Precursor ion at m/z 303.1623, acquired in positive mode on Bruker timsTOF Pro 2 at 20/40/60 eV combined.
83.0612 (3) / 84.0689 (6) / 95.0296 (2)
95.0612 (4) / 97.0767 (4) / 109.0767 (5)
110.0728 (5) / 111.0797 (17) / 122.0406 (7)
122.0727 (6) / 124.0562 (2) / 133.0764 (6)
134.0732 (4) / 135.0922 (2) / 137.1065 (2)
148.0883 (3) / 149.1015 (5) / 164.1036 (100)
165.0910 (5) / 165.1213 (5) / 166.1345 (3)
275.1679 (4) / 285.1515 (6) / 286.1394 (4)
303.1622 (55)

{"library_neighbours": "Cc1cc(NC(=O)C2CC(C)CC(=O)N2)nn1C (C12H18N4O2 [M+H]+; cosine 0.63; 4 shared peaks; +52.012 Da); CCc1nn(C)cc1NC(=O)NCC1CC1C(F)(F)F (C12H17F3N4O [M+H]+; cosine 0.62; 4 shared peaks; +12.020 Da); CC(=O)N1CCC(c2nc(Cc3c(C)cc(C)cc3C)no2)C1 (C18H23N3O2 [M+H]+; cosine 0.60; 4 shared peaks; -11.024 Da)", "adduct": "[M+H]+", "formula": "C16H19FN4O", "fragments": "285.1515 C16H18FN4+, 165.0910 C8H11N3O+, 133.0764 C8H9N2+, 122.0406 C7H5FN+, 84.0689 C4H8N2+", "smiles": "Cc1c(NC2CCCN(c3ccccc3F)C2=O)cnn1C"}
